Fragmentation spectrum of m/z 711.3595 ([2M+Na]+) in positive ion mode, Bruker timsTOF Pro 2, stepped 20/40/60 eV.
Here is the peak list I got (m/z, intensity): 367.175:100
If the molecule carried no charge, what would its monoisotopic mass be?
344.1848
Candidate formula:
C18H24N4O3
